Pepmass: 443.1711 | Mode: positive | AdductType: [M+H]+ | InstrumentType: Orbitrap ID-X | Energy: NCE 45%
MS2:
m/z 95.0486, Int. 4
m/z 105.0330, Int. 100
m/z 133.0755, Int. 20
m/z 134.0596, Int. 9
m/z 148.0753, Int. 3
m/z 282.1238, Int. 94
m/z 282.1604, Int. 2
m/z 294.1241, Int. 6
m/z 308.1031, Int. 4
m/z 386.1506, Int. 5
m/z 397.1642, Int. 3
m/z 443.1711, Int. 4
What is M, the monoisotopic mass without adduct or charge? 442.1641. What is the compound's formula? C25H22N4O4. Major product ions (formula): 308.1031 C17H14N3O3+; 282.1238 C16H16N3O2+; 134.0596 C8H8NO+; 133.0755 C8H9N2+; 105.0330 C7H5O+. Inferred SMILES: COc1ccc(-n2c(C)nc3ccc(NC(=O)CNC(=O)c4ccccc4)cc3c2=O)cc1.
